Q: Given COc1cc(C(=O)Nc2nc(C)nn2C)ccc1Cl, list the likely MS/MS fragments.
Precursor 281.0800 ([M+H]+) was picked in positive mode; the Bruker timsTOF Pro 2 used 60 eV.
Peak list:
> 30 %: [125.987, 77.039, 111.000, 75.023]
5–30 %: [141.010, 97.992]
